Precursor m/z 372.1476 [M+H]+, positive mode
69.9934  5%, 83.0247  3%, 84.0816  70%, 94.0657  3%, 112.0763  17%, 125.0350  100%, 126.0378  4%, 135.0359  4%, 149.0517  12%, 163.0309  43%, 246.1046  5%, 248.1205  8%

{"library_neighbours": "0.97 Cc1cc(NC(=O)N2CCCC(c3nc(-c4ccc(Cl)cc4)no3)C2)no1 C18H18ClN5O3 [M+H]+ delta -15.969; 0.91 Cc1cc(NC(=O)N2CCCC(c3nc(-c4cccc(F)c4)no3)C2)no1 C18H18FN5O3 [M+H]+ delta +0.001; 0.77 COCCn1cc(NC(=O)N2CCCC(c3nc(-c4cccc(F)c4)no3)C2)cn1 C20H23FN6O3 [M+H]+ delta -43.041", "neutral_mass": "371.1394", "formula": "C18H18FN5O3", "smiles": "Cc1cc(NC(=O)N2CCCC(c3nc(-c4ccc(F)cc4)no3)C2)no1", "instrument": "Bruker timsTOF Pro 2", "collision_energy": "40 eV", "ccs": "179.2"}
